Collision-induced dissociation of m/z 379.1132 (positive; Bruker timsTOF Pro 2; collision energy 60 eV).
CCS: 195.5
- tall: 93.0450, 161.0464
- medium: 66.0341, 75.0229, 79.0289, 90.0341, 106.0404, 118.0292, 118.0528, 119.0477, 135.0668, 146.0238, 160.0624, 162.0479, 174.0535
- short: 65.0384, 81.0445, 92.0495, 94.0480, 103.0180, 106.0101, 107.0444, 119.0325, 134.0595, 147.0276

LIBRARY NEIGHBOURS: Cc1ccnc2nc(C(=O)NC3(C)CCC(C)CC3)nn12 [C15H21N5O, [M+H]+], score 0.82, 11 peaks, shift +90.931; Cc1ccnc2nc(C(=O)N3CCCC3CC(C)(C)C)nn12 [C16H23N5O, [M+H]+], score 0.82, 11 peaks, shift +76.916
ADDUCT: [M+H]+
NEUTRAL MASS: 378.1052
CANDIDATE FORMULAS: C16H13F3N6O2 (+1.9 ppm), C16H23ClO8 (-5.9 ppm), C12H28Cl2N4OS2 (-5.9 ppm); 149 CHNOPSFCl formulas within 10 ppm
FORMULA: C16H13F3N6O2
PRECURSOR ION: C16H14F3N6O2+
SMILES: Cc1ccnc2nc(C(=O)Nc3cccc(C(=O)NCC(F)(F)F)c3)nn12
